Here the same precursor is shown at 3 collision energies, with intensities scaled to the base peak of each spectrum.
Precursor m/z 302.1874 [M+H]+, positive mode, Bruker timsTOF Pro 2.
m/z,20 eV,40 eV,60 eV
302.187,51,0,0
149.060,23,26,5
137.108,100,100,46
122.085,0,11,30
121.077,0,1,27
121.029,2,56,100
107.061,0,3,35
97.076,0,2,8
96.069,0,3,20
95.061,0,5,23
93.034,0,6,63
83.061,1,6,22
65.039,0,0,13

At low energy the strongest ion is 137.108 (C8H13N2+), but at high energy 121.029 (C7H5O2+) outgrows it.
- Which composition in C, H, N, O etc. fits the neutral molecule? C17H23N3O2
- Write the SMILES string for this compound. CCOc1ccc(C(=O)NC(c2nccn2C)C(C)C)cc1
